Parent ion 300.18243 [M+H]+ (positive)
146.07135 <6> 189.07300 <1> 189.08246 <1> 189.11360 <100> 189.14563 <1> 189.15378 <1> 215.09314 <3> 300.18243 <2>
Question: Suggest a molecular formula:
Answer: C16H21N5O
Question: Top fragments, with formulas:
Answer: 189.11360 C10H13N4+, 146.07135 C8H8N3+
Question: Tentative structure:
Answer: N1(C(=O)NCC2CCC2)CCN(c2ncccc2C#N)CC1
Question: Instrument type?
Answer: Orbitrap ID-X
Question: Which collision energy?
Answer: NCE 15
